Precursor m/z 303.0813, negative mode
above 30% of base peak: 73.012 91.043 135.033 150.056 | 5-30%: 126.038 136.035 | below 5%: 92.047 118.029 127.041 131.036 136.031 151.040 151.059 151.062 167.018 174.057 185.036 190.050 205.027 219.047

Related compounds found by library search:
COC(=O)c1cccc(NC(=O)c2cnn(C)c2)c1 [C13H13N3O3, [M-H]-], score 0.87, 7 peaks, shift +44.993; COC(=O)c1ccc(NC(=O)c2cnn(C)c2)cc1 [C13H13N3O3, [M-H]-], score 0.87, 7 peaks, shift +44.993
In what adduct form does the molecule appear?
[M-H]-
Exact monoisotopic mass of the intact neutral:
304.0882
Determine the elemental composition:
C15H16N2O3S
Annotate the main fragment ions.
150.056 C8H8NO2-, 135.033 C7H5NO2-, 91.043 C6H5N-
Key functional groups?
ester, amide, methoxy, benzene ring, thiazole
Propose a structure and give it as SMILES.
COC(=O)c1ccc(NC(=O)CCc2csc(C)n2)cc1
Instrument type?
Bruker timsTOF Pro 2
CE:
40 eV
CCS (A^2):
178.7
